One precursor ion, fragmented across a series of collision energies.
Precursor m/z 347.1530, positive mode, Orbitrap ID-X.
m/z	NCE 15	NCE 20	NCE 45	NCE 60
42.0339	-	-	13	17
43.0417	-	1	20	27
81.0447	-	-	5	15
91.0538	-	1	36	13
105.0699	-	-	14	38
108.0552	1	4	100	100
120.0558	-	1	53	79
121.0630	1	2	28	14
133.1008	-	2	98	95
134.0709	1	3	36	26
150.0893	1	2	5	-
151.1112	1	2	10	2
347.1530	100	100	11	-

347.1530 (C17H23N4O2S+) dominates at low energy and 108.0552 (C5H6N3+) at high energy.
Question: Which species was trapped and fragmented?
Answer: [M+H]+
Question: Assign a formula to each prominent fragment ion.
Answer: 134.0709 C7H8N3+, 133.1008 C10H13+, 121.0630 C6H7N3+, 120.0558 C6H6N3+, 108.0552 C5H6N3+, 81.0447 C4H5N2+, 43.0417 C2H5N+, 42.0339 C2H4N+
Question: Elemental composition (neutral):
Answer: C17H22N4O2S
Question: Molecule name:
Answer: 2,3,5,6-tetramethyl-N-[1-(pyrazin-2-yl)azetidin-3-yl]benzene-1-sulfonamide
Question: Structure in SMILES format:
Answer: Cc1cc(C)c(C)c(S(=O)(=O)NC2CN(c3cnccn3)C2)c1C
